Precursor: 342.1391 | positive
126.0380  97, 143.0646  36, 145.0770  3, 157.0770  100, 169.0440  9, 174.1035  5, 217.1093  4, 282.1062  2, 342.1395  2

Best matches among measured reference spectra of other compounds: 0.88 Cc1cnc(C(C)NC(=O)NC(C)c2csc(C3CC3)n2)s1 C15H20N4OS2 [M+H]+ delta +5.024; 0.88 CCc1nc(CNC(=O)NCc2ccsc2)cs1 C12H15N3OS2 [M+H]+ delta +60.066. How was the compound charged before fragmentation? [M+H]+. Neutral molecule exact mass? 341.1310. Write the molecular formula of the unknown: C17H19N5OS. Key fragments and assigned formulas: 174.1035 C10H12N3+; 169.0440 C7H9N2OS+; 157.0770 C10H9N2+; 143.0646 C6H11N2S+; 126.0380 C6H8NS+. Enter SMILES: O=C(NCc1cnn(-c2ccccc2)c1)NC(C)c1csc(C)n1. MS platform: Bruker timsTOF Pro 2. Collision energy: 20 eV. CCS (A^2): 183.3.
